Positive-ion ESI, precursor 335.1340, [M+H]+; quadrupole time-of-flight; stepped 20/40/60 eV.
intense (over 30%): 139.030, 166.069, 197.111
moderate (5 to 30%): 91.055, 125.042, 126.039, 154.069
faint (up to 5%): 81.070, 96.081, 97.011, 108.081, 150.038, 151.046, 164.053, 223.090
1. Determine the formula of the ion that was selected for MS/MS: C16H20FN4OS+
2. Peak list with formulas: 197.111 C10H17N2S+; 166.069 C9H12NS+; 154.069 C8H12NS+; 139.030 C6H4FN2O+; 125.042 C7H9S+
3. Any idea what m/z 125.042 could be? C7H9S+
4. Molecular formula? C16H19FN4OS
5. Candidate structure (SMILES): Cc1nc2c(s1)CCCC2CN(C)C(=O)Nc1ccncc1F
